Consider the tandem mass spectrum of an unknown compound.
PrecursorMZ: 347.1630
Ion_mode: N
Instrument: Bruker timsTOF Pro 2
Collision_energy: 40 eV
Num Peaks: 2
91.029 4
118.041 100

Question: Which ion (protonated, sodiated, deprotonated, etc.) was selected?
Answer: [M-H]-
Question: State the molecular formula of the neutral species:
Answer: C19H20N6O
Question: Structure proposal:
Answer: n1cccc(C(=O)NC2CCN(Cc3ccccc3)C2)c1-n1cncn1
